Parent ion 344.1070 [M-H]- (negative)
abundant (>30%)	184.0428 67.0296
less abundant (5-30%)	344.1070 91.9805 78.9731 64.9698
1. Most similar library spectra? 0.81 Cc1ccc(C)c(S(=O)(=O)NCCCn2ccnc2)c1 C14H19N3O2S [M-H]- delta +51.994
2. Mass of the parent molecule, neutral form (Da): 345.1147
3. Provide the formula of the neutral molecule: C17H19N3O3S
4. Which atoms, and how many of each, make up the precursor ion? C17H18N3O3S-
5. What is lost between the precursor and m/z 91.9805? C16H16N2O
6. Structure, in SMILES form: Cc1cccc(CS(=O)(=O)NCC(c2ccco2)n2cccn2)c1
7. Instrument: Orbitrap ID-X
8. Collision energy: 30% (normalized)
